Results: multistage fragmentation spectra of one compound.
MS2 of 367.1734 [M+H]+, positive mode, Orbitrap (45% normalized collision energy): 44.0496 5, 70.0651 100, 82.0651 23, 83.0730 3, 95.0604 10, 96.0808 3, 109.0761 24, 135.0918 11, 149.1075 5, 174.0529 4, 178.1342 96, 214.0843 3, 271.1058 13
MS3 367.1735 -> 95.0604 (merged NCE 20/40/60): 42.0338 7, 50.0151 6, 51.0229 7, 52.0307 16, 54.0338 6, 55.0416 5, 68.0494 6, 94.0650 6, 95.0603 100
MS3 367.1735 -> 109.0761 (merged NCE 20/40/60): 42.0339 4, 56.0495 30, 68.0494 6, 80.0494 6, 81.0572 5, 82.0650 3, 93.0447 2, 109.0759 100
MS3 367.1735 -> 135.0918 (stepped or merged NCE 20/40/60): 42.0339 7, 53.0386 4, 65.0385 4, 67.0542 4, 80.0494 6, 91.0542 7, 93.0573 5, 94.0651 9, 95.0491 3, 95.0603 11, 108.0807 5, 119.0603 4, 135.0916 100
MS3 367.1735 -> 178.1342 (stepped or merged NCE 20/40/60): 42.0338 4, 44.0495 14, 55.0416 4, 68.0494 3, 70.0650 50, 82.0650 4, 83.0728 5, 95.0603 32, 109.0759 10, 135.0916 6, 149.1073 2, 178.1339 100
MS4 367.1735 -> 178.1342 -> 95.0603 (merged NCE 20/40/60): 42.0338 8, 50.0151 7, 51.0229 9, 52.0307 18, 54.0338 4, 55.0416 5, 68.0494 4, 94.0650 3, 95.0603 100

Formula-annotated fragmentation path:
C18H22F3N4O+ -(C13H15F3N2O)-> C5H7N2+
C18H22F3N4O+ -(C12H13F3N2O)-> C6H9N2+
C18H22F3N4O+ -(C10H11F3N2O)-> C8H11N2+
C18H22F3N4O+ -(C8H6F3NO)-> C10H16N3+ -(C5H9N)-> C5H7N2+
Q: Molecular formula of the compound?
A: C18H21F3N4O
Q: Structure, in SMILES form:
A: Cn1nccc1C1CCCN(CC(=O)Nc2cccc(C(F)(F)F)c2)C1
